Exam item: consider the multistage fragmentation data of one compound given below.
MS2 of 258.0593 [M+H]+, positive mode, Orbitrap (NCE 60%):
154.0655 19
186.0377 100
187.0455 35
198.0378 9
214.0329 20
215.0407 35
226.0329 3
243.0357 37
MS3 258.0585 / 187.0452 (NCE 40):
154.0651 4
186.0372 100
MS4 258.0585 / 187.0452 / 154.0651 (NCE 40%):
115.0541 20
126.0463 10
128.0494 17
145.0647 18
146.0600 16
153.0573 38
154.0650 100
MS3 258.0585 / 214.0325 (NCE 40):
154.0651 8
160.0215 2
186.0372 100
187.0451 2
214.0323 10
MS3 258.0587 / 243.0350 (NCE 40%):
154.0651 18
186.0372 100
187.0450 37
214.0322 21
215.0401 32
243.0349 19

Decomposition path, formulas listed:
C14H12NO2S+, minus C2H4O gives C12H8NOS+
C14H12NO2S+, minus CH3 gives C13H9NO2S+
Q: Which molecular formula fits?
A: C14H11NO2S
Q: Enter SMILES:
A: COc1cc(-c2nc3ccccc3s2)ccc1O
